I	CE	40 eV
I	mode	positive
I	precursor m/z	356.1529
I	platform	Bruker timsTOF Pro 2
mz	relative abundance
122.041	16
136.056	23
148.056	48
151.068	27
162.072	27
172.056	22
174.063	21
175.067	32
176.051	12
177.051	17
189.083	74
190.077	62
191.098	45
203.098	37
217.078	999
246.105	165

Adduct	[M+H]+
Formula	C18H18FN5O2
Groups	amide, benzene ring, pyrazole, aryl fluoride
Smiles	Cc1nn(-c2ccc(F)cc2)c(C)c1C(=O)NCc1nc(C2CC2)no1
